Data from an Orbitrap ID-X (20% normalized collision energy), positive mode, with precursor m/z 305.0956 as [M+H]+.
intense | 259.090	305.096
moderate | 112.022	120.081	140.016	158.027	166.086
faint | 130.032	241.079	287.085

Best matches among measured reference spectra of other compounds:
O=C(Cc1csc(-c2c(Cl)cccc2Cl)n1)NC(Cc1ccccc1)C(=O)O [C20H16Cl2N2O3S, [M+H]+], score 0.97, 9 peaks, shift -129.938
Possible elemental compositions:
C15H16N2O3S (+0.5 ppm), C9H22Cl2N4OS (-2.7 ppm), C12H14F6O2 (-4.9 ppm); 31 CHNOPSFCl formulas within 5 ppm
Elemental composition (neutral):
C15H16N2O3S
Which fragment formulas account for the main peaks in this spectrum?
259.090 C14H15N2OS+, 166.086 C9H12NO2+, 140.016 C6H6NOS+, 120.081 C8H10N+, 112.022 C5H6NS+
Can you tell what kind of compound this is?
Amino acids, peptides, and analogues
Q: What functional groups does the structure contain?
carboxylic acid, amide, benzene ring, thiazole
Write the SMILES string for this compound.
Cc1nc(CC(=O)NC(Cc2ccccc2)C(=O)O)cs1
Identify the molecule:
EiM08-15093
